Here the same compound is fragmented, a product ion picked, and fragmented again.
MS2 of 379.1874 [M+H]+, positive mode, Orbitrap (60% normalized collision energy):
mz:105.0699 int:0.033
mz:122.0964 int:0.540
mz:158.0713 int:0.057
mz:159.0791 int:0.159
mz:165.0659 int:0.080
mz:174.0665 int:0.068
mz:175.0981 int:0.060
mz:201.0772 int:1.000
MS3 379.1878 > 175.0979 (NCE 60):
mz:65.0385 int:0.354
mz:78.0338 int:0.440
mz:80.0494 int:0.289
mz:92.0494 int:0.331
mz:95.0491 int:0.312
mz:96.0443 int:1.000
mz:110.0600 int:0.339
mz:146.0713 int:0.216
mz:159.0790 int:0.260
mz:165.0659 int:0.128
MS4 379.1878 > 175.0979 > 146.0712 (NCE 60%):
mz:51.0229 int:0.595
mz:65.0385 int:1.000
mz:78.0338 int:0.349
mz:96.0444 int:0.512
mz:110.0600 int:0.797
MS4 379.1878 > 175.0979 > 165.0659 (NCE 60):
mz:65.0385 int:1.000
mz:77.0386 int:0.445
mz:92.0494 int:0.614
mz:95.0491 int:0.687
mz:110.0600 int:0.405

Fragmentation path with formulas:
C20H23N6O2+ -(C11H12N2O2)-> C9H11N4+ -(CH3N)-> C8H8N3+
1. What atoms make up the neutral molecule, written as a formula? C20H22N6O2
2. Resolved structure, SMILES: Cc1cccc(C)c1NC(=O)CNC(=O)NCc1ccnc(-n2ccnc2)c1
